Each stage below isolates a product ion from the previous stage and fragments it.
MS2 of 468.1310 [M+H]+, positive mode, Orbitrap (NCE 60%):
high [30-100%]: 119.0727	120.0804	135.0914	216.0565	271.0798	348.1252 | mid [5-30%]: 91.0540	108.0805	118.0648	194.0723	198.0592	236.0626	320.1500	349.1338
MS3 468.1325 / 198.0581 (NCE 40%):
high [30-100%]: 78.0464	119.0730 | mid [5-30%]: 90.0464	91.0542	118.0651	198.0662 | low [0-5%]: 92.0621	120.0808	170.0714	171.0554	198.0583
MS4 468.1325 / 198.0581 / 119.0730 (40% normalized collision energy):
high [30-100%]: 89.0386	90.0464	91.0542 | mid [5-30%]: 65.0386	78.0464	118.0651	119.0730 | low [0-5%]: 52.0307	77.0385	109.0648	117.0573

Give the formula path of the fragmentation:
C20H21F3N5O3S+, minus C11H9F3N4O gives C9H12NO2S+, minus CH3O2S gives C8H9N+
Formula	C20H20F3N5O3S
Smiles	FC(F)(F)c1cnc(Nc2ccc(O)cc2)nc1NCc1cccc(N(C)S(C)(=O)=O)c1
